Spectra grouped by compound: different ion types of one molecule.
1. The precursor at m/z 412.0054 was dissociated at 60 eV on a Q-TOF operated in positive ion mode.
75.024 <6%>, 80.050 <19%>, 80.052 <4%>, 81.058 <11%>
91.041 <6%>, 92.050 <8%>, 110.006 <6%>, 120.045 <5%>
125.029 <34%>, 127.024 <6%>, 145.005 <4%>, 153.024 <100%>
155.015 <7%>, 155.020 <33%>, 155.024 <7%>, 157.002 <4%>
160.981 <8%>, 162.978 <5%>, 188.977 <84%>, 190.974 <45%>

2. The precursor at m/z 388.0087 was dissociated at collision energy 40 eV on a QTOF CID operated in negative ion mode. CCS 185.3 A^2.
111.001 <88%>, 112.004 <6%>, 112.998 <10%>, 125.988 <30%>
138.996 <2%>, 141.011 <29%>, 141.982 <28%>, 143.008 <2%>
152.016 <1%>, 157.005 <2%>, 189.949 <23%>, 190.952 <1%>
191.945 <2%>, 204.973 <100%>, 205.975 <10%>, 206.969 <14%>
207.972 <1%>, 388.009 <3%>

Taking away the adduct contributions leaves 389.0162 from 412.0054 as [M+Na]+, 389.0160 from 388.0087 as [M-H]-.
{"formula": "C15H16ClNO5S2", "fragments": "from the [M+Na]+ precursor, 155.015 C7H7O2S+, 153.024 C7H7NOS+, 75.024 C6H3+", "smiles": "COC(=O)c1c(NS(=O)(=O)c2ccc(OC)c(Cl)c2)sc(C)c1C"}
